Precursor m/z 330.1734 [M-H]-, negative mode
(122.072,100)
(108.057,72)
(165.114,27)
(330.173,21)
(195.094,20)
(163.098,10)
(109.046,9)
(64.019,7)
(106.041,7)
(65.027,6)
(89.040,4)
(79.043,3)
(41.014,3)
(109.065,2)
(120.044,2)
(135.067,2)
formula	C17H22FN5O
precursor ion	C17H21FN5O-
groups	amide; tertiary amine; benzene ring; pyrrolidine; aryl fluoride
smiles	Cc1nc(C2CCN(CC(=O)NCc3ccc(C)c(F)c3)C2)n[nH]1
instrument	Orbitrap ID-X, MSn scans merged into one pseudo-MS2
collision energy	merged NCE 20/40/45/60
